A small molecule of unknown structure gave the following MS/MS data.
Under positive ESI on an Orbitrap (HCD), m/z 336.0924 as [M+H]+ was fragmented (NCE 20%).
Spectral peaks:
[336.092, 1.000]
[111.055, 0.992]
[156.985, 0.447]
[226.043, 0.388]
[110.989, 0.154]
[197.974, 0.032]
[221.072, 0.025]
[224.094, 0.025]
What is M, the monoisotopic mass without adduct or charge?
335.0859
Parent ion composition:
C16H19ClN3OS+
Fragment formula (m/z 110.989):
C5H3OS+
Best-fit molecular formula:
C16H18ClN3OS
Degrees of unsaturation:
9
Output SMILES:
CN1CCN(c2c(Cl)cccc2NC(=O)c2cccs2)CC1
Identify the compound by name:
N-[3-chloro-2-(4-methyl-1-piperazinyl)phenyl]-2-thiophenecarboxamide
